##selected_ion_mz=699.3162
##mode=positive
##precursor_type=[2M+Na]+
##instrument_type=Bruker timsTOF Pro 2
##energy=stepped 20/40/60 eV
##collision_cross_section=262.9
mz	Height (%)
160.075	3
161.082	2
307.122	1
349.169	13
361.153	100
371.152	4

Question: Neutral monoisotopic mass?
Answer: 338.1630
Question: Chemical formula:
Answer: C20H22N2O3
Question: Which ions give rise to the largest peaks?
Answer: 361.153 C20H22N2NaO3+; 160.075 C10H10NO+
Question: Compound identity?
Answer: (2S)-1-acetyl-N-[1-(2-methoxyphenyl)ethyl]-2,3-dihydro-1H-indole-2-carboxamide
Question: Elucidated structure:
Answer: COc1ccccc1C(C)NC(=O)C1Cc2ccccc2N1C(C)=O
